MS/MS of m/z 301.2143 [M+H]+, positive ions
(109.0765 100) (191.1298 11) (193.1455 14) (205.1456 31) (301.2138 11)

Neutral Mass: 300.2062
Candidate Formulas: C13H25FN6O (-1.2 ppm), C18H27F3 (+1.8 ppm), C16H24N6 (+2.6 ppm), C13H28N6S (-8.6 ppm); 9 CHNOPSFCl formulas within 10 ppm
Formula: C16H24N6
Smiles: Cc1c(CN2CCCC2c2ccc(N(C)C)nn2)cnn1C
Instrument: Bruker timsTOF Pro 2
Collision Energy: 20 eV
Ccs: 171.8
